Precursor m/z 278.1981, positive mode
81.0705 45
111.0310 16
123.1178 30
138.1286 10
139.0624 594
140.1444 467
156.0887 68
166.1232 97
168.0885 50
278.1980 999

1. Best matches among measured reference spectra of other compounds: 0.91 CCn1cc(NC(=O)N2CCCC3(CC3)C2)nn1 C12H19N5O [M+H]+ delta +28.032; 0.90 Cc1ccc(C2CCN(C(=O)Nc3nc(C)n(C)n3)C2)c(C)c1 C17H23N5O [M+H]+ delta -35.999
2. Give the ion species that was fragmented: [M+H]+
3. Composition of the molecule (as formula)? C14H23N5O
4. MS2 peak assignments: 166.1232 C10H16NO+, 140.1444 C9H18N+, 139.0624 C5H7N4O+
5. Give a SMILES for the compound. CCn1cc(NC(=O)N2CCC(C)C3(CCC3)C2)nn1
6. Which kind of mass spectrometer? Bruker timsTOF Pro 2
7. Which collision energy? 20 eV
8. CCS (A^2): 169.8
